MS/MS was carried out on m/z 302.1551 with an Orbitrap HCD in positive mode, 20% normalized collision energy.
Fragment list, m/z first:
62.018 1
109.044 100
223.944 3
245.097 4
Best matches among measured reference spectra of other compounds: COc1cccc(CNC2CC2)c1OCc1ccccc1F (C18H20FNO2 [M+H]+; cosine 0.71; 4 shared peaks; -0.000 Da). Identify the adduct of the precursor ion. [M+H]+. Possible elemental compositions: C18H20FNO2 (+0.1 ppm), C9H22F2N5O2P (-0.3 ppm), C9H23N3O8 (-2.3 ppm); 13 CHNOPSFCl formulas within 5 ppm. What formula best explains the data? C18H20FNO2. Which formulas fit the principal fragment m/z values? 245.097 C15H14FO2+, 109.044 C7H6F+. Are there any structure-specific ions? 109.044 = fluorobenzyl. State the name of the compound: N-{4-[(4-fluorobenzyl)oxy]-3-methoxybenzyl}cyclopropanamine. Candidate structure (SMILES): COc1cc(CNC2CC2)ccc1OCc1ccc(F)cc1.
